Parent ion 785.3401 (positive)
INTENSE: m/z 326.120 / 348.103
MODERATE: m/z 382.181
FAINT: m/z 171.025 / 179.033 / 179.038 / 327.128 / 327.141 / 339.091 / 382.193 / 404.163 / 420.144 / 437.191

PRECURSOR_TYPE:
[2M+Na]+
What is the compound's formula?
C20H25F2NO4
What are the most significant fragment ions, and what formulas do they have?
326.120 C16H18F2NO4+
Tentative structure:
CC(C)(C)OC(=O)COc1ccc(C(=O)NC2CC3(C2)CC(F)(F)C3)cc1
What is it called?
tert-butyl 2-[4-({6,6-difluorospiro[3.3]heptan-2-yl}carbamoyl)phenoxy]acetate
Instrument:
Bruker timsTOF Pro 2
Which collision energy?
60 eV
CCS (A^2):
288.3
